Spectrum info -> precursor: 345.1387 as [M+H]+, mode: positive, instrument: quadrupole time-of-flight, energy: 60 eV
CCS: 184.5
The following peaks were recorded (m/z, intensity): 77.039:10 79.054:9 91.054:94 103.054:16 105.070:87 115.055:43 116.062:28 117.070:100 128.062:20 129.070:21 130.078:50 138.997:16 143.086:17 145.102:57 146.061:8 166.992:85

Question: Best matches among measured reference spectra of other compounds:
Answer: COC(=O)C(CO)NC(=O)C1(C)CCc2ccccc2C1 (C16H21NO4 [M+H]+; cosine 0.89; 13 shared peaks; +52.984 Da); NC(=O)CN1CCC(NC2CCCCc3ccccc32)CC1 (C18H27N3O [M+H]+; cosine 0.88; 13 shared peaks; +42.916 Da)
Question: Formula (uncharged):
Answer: C17H20N4O2S
Question: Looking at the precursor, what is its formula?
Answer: C17H21N4O2S+
Question: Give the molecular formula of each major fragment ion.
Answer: 166.992 C6H3N2O2S+, 145.102 C11H13+, 117.070 C9H9+, 105.070 C8H9+, 91.054 C7H7+
Question: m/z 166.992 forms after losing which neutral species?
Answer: C11H18N2
Question: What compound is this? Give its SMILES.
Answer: c12ccccc1CC(CC)N(C(=O)NCc1nc(C(N)=O)cs1)C2
